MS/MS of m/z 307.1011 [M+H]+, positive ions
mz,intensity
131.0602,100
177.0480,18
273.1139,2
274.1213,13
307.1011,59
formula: C17H14N4S
fragments: 177.0480 C9H9N2S+; 131.0602 C8H7N2+
groups: thioether, benzene ring, imidazole, pyrimidine
smiles: Cc1nc(SCc2nc3ccccc3[nH]2)c2ccccc2n1
instrument: Orbitrap ID-X
collision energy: NCE 20%
